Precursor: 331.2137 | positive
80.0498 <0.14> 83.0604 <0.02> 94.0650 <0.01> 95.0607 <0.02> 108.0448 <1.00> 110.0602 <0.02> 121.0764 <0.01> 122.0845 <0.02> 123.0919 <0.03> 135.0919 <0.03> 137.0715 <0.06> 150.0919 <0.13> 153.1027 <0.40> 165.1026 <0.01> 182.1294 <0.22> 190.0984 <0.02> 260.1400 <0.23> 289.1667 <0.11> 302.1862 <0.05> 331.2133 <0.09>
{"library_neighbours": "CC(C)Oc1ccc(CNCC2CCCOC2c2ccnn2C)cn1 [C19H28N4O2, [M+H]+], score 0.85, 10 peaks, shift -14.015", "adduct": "[M+H]+", "neutral_mass": "330.2056", "formula": "C18H26N4O2", "smiles": "CC(C)Oc1ccc(CNCC2CCOC2c2ccnn2C)cn1", "name": "{[(2R,3S)-2-(1-methyl-1H-pyrazol-5-yl)oxolan-3-yl]methyl}({[6-(propan-2-yloxy)pyridin-3-yl]methyl})amine", "instrument": "Bruker timsTOF Pro 2", "collision_energy": "stepped 20/40/60 eV", "ccs": "176.3"}
